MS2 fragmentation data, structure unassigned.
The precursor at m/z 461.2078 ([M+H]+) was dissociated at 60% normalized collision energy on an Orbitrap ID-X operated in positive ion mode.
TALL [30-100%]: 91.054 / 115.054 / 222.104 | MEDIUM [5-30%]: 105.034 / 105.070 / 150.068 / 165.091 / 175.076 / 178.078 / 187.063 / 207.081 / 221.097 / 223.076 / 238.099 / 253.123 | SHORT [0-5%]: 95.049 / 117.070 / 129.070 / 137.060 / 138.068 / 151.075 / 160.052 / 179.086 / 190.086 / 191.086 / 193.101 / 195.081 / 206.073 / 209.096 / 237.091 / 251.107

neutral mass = 460.1998
fragments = 253.123 C17H17O2+, 238.099 C16H14O2+, 222.104 C16H14O+, 207.081 C15H11O+, 165.091 C10H13O2+, 115.054 C9H7+, 105.034 C7H5O+, 91.054 C7H7+
formula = C27H28N2O5
smiles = c12cc(OC)c(OC)cc1CCN(C(=O)NC(Cc1ccccc1)C(=O)O)C2c1ccccc1
